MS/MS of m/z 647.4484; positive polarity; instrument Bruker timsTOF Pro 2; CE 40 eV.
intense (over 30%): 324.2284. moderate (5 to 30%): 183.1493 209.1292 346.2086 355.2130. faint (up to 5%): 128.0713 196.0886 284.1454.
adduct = [2M+H]+
formula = C17H29N3O3
smiles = C1(NC(=O)N2CCC(N3CCCCC3=O)CC2)CCC(O)CC1
